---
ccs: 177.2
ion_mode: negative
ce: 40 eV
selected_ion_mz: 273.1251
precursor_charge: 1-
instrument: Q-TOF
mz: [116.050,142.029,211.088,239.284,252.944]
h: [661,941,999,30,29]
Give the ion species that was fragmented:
[M-H]-
Formula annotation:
C15H18N2O3
Structure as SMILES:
O(C)C1CC(CO)N(C(=O)Cc2ccc(C#N)cc2)C1
So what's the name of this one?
4-{2-[(2S,4S)-2-(hydroxymethyl)-4-methoxypyrrolidin-1-yl]-2-oxoethyl}benzonitrile
